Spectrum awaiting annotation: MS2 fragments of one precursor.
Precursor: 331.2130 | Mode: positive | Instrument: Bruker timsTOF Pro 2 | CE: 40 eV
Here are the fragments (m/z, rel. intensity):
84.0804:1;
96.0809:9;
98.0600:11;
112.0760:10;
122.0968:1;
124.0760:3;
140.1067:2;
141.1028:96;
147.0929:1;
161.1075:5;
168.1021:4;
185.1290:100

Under [M+H]+, neutral M equals 331.2130 - 1.0073 = 330.2057 Da.
Against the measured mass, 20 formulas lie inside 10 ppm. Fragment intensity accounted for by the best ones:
C18H26N4O2 +0.4 ppm, 100%
C11H26N10S -1.6 ppm, 100%
C15H27FN4O3 -3.0 ppm, 98%
C16H31N2O3P -4.6 ppm, 98%
C11H23FN10O +5.1 ppm, 100%
Fragment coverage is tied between C18H26N4O2 and C11H26N10S; the assignment is C18H26N4O2 (+0.4 ppm, RDBE 8).
Main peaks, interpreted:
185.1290 C9H17N2O2+, loss of C9H10N2
168.1021 C9H14NO2+, loss of C9H13N3
161.1075 C10H13N2+, loss of C8H14N2O2
141.1028 C7H13N2O+, loss of C11H14N2O
112.0760 C6H10NO+, loss of C12H17N3O
98.0600 C5H8NO+, loss of C13H19N3O
96.0809 C6H10N+, loss of C12H17N3O2
Compound: n1cn(CC(O)CN2CCC(C(N)=O)CC2)c2cc(C)c(C)cc12; Formula: C18H26N4O2
